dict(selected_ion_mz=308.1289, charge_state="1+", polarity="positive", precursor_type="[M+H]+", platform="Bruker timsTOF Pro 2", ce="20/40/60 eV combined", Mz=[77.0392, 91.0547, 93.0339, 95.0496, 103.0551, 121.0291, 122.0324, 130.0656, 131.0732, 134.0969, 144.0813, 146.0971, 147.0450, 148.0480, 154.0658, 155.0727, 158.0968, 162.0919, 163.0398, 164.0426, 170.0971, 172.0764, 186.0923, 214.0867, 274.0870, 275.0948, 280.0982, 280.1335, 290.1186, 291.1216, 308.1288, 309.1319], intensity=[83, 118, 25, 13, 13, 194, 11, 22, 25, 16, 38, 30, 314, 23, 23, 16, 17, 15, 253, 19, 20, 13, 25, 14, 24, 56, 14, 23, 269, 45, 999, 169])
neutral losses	H2O (water) to 290.1186
formula	C19H17NO3
smiles	CCc1cccc(C)c1NC(=O)c1cc(=O)c2ccccc2o1
